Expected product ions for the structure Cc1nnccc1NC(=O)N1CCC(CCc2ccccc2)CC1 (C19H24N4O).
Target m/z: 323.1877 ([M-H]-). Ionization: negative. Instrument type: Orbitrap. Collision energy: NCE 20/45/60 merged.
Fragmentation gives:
- mass=323.1878;height=100 C19H23N4O-
- mass=134.0355;height=35 C6H4N3O-
- mass=41.9981;height=20 CNO-
- mass=108.0563;height=15 C5H6N3-
- mass=65.0140;height=6 C3HN2-
- mass=65.9980;height=4 C3NO-
